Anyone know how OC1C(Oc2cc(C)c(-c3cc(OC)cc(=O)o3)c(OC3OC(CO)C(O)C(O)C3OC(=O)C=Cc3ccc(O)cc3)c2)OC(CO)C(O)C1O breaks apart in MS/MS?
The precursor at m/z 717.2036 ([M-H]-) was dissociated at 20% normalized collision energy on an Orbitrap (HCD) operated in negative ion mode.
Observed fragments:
- above 30% of base peak: 247.0602 [C13H11O5-] 307.0813 [C15H15O7-] 409.1139 [C19H21O10-] 555.1511 [C28H27O12-]
- 5-30%: 163.0392 [C9H7O3-] 321.0397
